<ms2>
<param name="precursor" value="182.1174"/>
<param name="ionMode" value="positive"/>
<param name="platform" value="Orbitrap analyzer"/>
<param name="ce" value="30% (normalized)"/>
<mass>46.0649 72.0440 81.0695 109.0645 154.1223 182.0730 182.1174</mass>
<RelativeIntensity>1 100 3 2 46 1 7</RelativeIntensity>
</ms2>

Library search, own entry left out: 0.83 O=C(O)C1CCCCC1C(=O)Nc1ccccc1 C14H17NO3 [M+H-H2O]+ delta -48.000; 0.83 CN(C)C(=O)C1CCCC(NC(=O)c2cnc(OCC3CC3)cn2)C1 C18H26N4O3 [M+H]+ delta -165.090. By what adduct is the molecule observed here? [M+H-H2O]+. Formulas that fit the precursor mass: C10H17NO3 (-0.8 ppm). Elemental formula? C10H17NO3. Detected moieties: carboxylic acid, amide. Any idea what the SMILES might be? CN(C)C(=O)C1CCC(C(=O)O)CC1.
